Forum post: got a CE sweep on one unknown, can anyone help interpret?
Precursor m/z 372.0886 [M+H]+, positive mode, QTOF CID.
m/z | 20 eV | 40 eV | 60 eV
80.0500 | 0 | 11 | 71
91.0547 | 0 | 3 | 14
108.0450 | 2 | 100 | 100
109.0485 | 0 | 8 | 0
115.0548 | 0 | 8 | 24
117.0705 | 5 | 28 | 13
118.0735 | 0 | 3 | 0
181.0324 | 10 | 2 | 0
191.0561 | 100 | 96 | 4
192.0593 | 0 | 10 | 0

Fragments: 91.0547 C7H7+, 80.0500 C5H6N+
Formula: C17H16F3NO3S
Smiles: C1CCc2ccc(S(=O)(=O)Nc3ccccc3OCC(F)(F)F)cc21
